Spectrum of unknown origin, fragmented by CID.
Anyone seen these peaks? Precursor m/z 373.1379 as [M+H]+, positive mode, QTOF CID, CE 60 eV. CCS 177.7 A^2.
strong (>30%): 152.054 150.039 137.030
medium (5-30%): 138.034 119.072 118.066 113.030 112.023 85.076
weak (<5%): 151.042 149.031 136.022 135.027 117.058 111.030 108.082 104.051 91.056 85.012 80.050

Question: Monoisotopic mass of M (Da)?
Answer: 372.1290
Question: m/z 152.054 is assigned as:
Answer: C8H10NS+
Question: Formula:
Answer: C15H24N4O3S2
Question: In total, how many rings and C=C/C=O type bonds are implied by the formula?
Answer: 6
Question: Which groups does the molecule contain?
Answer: sulfonamide; urea; piperazine; thiazole
Question: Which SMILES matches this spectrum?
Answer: Cc1csc(C(NC(=O)N2CCN(S(C)(=O)=O)C(C)C2)C2CC2)n1
